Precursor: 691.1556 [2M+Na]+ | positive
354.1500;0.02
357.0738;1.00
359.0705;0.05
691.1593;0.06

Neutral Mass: 334.0833
Formula: C15H15ClN4O3
Instrument: Bruker timsTOF Pro 2
Collision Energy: 20 eV
Ccs: 263.5
